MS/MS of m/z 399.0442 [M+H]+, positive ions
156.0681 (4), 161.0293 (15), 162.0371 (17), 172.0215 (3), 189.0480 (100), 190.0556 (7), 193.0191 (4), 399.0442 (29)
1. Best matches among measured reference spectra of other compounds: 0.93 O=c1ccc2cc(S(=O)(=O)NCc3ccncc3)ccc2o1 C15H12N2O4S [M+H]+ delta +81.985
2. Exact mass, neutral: 398.0371
3. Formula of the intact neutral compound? C17H13F3N2O2S2
4. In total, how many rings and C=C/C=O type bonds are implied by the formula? 11
5. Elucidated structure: O=S(=O)(NCc1ccnc(-c2ccsc2)c1)c1ccccc1C(F)(F)F
6. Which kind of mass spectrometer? Orbitrap ID-X
7. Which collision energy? NCE 20/45/60 merged
